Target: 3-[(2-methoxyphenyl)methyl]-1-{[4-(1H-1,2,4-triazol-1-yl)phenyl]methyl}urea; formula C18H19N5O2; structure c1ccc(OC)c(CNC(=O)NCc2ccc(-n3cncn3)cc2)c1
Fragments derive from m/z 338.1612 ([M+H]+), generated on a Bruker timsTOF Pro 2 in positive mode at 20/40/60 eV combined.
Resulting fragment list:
Dominant, above 30% of base peak:
338.162 [C18H20N5O2+]; 201.078 [C10H9N4O+]
Intermediate, 5-30%:
175.098 [C9H11N4+]; 159.080; 131.061 [C8H7N2+]
Minor, below 5%:
146.069; 121.065 [C8H9O+]; 89.039 [C7H5+]
CCS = 194.7
